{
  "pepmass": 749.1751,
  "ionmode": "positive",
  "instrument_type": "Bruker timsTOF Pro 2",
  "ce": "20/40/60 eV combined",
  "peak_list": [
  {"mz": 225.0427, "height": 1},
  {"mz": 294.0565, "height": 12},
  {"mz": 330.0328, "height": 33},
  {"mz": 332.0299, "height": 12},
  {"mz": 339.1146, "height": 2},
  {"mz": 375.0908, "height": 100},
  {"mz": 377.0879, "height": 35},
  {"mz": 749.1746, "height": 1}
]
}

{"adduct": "[2M+H]+", "formula": "C19H16ClFN2O3", "precursor_ion": "C38H33Cl2F2N4O6+", "smiles": "Cc1c(C(=O)Nc2cc(C(=O)N(C)C)ccc2Cl)oc2c(F)cccc12", "name": "N-[2-chloro-5-(dimethylcarbamoyl)phenyl]-7-fluoro-3-methyl-1-benzofuran-2-carboxamide"}
